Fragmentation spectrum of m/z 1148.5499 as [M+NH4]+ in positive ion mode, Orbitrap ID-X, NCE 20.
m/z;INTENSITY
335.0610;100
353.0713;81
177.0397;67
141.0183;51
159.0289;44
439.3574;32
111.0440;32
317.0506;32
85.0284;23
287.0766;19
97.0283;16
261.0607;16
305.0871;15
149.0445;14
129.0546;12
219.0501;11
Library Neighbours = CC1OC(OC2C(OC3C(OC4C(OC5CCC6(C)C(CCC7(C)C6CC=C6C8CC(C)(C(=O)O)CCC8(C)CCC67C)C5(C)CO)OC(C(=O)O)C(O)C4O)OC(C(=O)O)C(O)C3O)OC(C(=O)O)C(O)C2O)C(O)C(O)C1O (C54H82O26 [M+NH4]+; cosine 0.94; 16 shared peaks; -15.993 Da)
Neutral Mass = 1130.5145
Formula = C54H82O25
Precursor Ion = C54H86NO25+
Fragments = 439.3574 C30H47O2+, 287.0766 C12H15O8+, 111.0440 C6H7O2+, 97.0283 C5H5O2+, 85.0284 C4H5O2+
Class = Terpene glycosides
Smiles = CC1OC(OC2C(OC3C(OC4C(OC5CCC6(C)C(CCC7(C)C6CC=C6C8CC(C)(C(=O)O)CCC8(C)CCC67C)C5(C)C)OC(C(=O)O)C(O)C4O)OC(C(=O)O)C(O)C3O)OC(C(=O)O)C(O)C2O)C(O)C(O)C1O
